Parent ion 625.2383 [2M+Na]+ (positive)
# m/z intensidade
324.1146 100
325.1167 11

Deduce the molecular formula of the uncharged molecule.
C16H19N3OS
Fragment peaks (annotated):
324.1146 C16H19N3NaOS+
MS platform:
Bruker timsTOF Pro 2
Collision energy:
20/40/60 eV combined
CCS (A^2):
225.4
